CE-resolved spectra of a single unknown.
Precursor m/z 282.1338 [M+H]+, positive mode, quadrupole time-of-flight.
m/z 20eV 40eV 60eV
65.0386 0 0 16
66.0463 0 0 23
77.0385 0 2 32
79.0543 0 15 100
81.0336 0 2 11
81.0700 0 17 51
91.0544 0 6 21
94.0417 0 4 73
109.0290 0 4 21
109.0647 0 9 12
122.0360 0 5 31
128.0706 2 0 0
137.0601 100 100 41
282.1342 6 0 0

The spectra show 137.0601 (C8H9O2+) as the strongest signal at low energy, with 79.0543 (C6H7+) taking its place at high energy.
What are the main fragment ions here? 137.0601 C8H9O2+, 122.0360 C7H6O2+, 109.0647 C7H9O+, 109.0290 C6H5O2+, 94.0417 C6H6O+, 91.0544 C7H7+, 81.0700 C6H9+, 81.0336 C5H5O+. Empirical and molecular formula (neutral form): C14H19NO5. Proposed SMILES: CC(C)c1occc1C(=O)N1CCOC(CC(=O)O)C1.
